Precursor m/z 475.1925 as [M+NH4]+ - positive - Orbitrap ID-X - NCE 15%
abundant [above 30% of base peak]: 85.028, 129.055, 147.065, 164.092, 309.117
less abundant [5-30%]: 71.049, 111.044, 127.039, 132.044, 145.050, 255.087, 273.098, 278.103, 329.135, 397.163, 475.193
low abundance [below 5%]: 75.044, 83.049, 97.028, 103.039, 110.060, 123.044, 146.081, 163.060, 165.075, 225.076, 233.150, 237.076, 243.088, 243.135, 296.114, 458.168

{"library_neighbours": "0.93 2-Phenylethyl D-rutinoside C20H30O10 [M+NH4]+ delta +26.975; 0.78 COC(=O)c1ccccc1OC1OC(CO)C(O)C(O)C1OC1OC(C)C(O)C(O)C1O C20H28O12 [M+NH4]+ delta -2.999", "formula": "C20H27NO11", "fragments": "309.117 C12H21O9+, 273.098 C12H17O7+, 147.065 C6H11O4+, 129.055 C6H9O3+, 85.028 C4H5O2+", "class": "Organooxygen compounds / Carbohydrates and carbohydrate conjugates", "smiles": "CC1OC(OC2C(OC(C#N)c3ccc(O)cc3)OC(CO)C(O)C2O)C(O)C(O)C1O"}
